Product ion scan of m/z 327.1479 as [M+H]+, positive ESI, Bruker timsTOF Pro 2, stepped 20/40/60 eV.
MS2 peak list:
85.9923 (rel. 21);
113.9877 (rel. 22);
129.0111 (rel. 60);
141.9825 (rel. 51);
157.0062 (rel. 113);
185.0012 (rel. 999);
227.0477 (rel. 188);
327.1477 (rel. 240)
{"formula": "C16H23ClN2O3", "smiles": "COc1cc(C(=O)N2CCCNCC2)cc(Cl)c1OC(C)C"}
